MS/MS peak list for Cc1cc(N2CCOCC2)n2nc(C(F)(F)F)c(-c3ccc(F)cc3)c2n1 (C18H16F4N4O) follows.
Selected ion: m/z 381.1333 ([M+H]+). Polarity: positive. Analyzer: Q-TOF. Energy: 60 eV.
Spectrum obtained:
strong (>30%): 199.068 200.075 209.033 214.088 215.092 [C11H11N4O+] 226.077 [C13H9FN3+] 228.094 240.093 241.096 250.062 267.104 [C15H12FN4+] 277.088 [C16H10FN4+]
